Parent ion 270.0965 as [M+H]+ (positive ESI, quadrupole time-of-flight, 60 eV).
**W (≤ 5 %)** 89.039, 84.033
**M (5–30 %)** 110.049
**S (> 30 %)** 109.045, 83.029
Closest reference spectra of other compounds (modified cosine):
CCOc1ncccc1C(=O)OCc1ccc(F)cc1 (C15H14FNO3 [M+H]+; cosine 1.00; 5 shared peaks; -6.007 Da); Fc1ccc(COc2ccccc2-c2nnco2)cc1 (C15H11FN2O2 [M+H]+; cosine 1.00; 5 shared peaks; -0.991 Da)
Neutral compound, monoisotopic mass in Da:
269.0886
Formula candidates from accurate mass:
C11H10F3N5 (+1.5 ppm), C13H16FNO2S (+2.4 ppm), C16H15NOS (+6.6 ppm); 18 CHNOPSFCl formulas within 10 ppm
Neutral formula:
C13H16FNO2S
Calculated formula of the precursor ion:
C13H17FNO2S+
Which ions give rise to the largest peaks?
109.045 C7H6F+; 89.039 C7H5+
Which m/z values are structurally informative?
109.045 = fluorobenzyl
Translate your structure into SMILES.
O=C(CS(=O)Cc1ccccc1F)NCC1CC1
